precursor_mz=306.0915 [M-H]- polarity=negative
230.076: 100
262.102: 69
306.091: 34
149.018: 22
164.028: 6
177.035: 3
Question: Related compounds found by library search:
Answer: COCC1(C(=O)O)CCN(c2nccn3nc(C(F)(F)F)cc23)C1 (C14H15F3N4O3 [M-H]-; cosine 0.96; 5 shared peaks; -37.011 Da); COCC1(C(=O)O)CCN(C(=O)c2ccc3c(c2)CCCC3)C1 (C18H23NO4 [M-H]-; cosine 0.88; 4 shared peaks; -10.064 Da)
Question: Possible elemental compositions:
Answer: C14H17N3O3S (-0.9 ppm), C14H20ClF2NS (+4.8 ppm), C12H16F3N3OS (+7.0 ppm), C10H19ClN5O2P (+7.4 ppm), C10H18F4NO3P (+8.9 ppm); 47 CHNOPSFCl formulas within 10 ppm
Question: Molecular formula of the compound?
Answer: C14H17N3O3S
Question: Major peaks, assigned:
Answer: 262.102 C13H16N3OS-, 230.076 C12H12N3S-, 164.028 C7H6N3S-, 149.018 C7H5N2S-
Question: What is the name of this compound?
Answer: 3-(methoxymethyl)-1-{7-methylthieno[3,2-d]pyrimidin-4-yl}pyrrolidine-3-carboxylic acid
Question: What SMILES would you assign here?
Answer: COCC1(C(=O)O)CCN(c2ncnc3c(C)csc23)C1
Question: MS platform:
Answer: Bruker timsTOF Pro 2
Question: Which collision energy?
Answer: 20 eV
Question: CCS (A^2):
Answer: 175.6
